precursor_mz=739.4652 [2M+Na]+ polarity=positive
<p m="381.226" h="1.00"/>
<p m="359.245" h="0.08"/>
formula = C20H30N4O2
fragments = 381.226 C20H30N4NaO2+
instrument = Bruker timsTOF Pro 2
collision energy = 20/40/60 eV combined
ccs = 280.7
